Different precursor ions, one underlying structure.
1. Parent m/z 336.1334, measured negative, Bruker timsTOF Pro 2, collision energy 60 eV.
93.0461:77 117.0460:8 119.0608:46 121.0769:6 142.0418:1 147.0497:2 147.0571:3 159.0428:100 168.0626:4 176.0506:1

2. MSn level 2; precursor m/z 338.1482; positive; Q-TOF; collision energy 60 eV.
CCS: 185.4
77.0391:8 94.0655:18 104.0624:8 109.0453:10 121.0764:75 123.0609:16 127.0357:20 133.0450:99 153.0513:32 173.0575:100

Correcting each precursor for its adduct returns 337.1407 from 336.1334 as [M-H]-, 337.1409 from 338.1482 as [M+H]+.
Formula: C17H18F3N3O. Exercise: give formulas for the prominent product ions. from the [M-H]- precursor, 159.0428 C8H6F3-; 121.0769 C7H9N2-; 119.0608 C7H7N2-; 117.0460 C7H5N2-; 93.0461 C5H5N2-. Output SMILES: C(NC(=O)C1CCCc2[nH]ncc21)c1ccc(C(F)(F)F)cc1C.
